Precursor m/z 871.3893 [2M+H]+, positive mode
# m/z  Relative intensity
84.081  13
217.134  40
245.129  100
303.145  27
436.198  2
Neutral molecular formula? C23H25N5O4
Precursor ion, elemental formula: C46H51N10O8+
Determine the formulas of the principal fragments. 303.145 C15H19N4O3+, 245.129 C14H17N2O2+, 217.134 C13H17N2O+
Rings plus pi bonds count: 14
Putative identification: methyl 5-{1-[(benzylcarbamoyl)amino]cyclopentaneamido}-1H-indazole-3-carboxylate
SMILES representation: COC(=O)c1n[nH]c2ccc(NC(=O)C3(NC(=O)NCc4ccccc4)CCCC3)cc12
Which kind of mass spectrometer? Bruker timsTOF Pro 2
CE: 40 eV
Collision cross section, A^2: 284.8
